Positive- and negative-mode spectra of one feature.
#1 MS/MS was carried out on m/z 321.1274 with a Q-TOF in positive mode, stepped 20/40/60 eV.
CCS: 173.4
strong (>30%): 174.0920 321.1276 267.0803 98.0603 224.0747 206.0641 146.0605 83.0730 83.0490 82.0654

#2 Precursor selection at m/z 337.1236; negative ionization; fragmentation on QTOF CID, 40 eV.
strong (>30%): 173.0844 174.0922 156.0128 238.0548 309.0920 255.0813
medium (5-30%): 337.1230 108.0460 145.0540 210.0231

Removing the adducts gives 338.1307 from 321.1274 as [M+H-H2O]+, 338.1309 from 337.1236 as [M-H]-.
Q: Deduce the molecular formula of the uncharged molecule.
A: C16H22N2O4S
Q: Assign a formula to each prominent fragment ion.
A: from the [M+H-H2O]+ precursor, 267.0803 C12H15N2O3S+, 224.0747 C11H14NO2S+, 206.0641 C11H12NOS+, 174.0920 C11H12NO+, 98.0603 C5H8NO+
Q: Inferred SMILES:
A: O=C(Nc1cccc(S(=O)(=O)N2CCCC(O)C2)c1)C1CCC1
